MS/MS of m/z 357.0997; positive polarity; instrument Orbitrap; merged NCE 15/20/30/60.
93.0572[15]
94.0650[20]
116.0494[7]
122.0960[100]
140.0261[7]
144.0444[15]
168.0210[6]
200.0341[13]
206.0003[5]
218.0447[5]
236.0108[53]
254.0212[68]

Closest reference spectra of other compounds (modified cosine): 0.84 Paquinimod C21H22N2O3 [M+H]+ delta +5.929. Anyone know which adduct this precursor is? [M+H]+. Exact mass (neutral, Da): 356.0928. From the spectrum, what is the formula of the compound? C19H17ClN2O3. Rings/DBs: 12. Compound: Laquinimod. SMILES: CCN(C(=O)c1c(O)c2c(Cl)cccc2n(C)c1=O)c1ccccc1.
